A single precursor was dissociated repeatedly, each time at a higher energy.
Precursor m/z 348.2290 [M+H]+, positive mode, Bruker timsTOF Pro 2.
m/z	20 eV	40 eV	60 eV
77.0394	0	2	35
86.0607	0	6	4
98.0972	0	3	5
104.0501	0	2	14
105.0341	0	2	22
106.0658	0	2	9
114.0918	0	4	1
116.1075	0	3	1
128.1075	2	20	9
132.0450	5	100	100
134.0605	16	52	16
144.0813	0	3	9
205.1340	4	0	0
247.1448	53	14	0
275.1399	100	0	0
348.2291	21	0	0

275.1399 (C15H19N2O3+) is most intense at low collision energy but is overtaken by 132.0450 (C8H6NO+) at high collision energy.
Major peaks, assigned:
275.1399 C15H19N2O3+, 247.1448 C14H19N2O2+, 134.0605 C8H8NO+, 132.0450 C8H6NO+, 128.1075 C7H14NO+, 105.0341 C7H5O+, 104.0501 C7H6N+, 77.0394 C6H5+
Proposed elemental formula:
C19H29N3O3
Tentative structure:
CCN(CC)C(=O)c1ccccc1NCC(=O)N1CC(C)OC(C)C1
